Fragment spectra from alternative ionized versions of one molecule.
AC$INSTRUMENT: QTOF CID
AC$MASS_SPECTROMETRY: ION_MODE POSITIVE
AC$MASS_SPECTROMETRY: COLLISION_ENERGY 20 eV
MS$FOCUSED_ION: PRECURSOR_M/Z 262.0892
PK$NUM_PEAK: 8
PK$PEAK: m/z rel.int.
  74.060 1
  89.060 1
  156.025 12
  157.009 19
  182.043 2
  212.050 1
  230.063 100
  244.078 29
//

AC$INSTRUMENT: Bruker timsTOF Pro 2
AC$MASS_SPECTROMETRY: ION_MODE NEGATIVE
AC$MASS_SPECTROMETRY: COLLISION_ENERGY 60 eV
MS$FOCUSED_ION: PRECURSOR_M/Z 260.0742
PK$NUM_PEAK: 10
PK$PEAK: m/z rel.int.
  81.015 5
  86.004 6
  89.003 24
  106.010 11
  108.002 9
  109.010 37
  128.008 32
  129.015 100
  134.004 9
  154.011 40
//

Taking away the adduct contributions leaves 261.0819 from 262.0892 as [M+H]+; 261.0815 from 260.0742 as [M-H]-.
Formula: C11H13F2NO4
Fragments: from the [M-H]- precursor, 154.011 C7H2F2NO-, 129.015 C6H3F2O-, 128.008 C6H2F2O-, 106.010 C6HFN-, 89.003 C6HO-
Smiles: COCC(CO)NC(=O)c1ccc(O)c(F)c1F
